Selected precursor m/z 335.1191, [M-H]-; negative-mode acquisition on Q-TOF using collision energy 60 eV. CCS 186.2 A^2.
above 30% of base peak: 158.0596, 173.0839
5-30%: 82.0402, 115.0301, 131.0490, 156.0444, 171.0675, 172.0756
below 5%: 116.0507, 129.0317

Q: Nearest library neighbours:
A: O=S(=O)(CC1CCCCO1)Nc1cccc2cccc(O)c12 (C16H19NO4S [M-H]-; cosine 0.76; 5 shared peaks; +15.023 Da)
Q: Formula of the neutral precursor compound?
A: C15H20N4O3S
Q: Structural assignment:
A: Cn1cnc(-c2cccc(NS(=O)(=O)CC3CCCCO3)c2)n1
